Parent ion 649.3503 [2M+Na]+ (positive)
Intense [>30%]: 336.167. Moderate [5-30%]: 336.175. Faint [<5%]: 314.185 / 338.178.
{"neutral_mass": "313.1790", "formula": "C18H23N3O2", "instrument": "Bruker timsTOF Pro 2", "collision_energy": "40 eV", "ccs": "253.8"}
